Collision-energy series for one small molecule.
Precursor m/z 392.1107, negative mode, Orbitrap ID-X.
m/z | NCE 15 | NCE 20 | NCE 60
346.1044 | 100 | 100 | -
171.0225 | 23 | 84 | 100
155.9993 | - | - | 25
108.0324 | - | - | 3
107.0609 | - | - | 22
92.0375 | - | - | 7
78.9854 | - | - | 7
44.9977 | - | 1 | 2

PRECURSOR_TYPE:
[M+HCOO]-
Give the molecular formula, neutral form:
C14H19F2N3O3S
Give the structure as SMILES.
O=S(C)(=O)c1ccnc(NC(=O)NCCC2CCC(F)(F)C2)c1
